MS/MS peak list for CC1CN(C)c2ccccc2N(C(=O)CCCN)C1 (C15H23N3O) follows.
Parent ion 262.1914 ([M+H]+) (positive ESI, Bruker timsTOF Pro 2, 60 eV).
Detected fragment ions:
strong (>30%): 119.061 133.077
medium (5-30%): 92.050 106.065 130.066 131.061 132.069 145.077 147.093 157.077 159.092 173.108
weak (<5%): 77.039 118.053 135.092 144.081 158.085 171.092
